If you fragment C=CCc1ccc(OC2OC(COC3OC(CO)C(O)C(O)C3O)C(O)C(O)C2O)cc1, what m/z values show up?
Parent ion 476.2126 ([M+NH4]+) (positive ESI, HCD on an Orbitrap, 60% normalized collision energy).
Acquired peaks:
s [>30%]: m/z 85.0281 [C4H5O2+]
m [5-30%]: m/z 57.0333 [C3H5O+], 61.0282 [C2H5O2+], 69.0332 [C4H5O+], 81.0332 [C5H5O+], 97.0281 [C5H5O2+], 109.0281 [C6H5O2+], 127.0387 [C6H7O3+]
